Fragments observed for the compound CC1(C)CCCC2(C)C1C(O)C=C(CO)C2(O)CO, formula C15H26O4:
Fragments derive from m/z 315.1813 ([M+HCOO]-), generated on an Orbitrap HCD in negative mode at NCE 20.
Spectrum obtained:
peak_mz = [44.9977, 251.1641, 269.1746, 315.1797];
rel = [100, 3, 48, 14];
